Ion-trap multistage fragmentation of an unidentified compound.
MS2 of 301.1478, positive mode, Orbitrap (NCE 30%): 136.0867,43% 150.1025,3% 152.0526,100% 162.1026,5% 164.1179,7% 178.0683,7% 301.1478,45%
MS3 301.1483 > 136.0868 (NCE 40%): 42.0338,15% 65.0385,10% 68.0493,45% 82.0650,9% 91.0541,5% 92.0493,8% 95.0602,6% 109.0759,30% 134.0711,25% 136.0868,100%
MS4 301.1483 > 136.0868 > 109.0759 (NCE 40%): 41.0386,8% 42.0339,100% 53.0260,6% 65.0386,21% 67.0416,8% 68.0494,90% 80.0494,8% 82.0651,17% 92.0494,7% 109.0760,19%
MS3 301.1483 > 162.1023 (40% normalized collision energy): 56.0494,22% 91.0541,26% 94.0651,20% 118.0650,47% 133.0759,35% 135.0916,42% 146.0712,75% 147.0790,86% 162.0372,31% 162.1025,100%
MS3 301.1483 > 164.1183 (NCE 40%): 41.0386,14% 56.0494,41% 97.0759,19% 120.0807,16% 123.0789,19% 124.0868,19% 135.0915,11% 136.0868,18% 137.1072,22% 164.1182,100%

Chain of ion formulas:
C16H21N4S+ -(C9H11NS)-> C7H10N3+ -(CHN)-> C6H9N2+
C16H21N4S+ -(C7H9NS)-> C9H12N3+
C16H21N4S+ -(C7H7NS)-> C9H14N3+
1. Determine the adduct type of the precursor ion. [M+H]+
2. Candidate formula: C16H20N4S
3. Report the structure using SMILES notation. Cc1ncnc(N2CC(N3CCc4sccc4C3)C2)c1C
